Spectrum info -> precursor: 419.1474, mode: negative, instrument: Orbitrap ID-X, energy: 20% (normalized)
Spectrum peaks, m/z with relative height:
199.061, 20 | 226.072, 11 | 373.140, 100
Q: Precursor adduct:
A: [M+HCOO]-
Q: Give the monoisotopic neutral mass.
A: 374.1491
Q: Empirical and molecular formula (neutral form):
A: C20H18N6O2
Q: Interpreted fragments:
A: 373.140 C20H17N6O2-
Q: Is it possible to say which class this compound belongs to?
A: Benzenoids > Benzene and substituted derivatives > Anilides
Q: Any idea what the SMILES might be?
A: c1cnccc1-c1nc(-c2cn(CC(=O)Nc3cc(C)ccc3C)cn2)no1
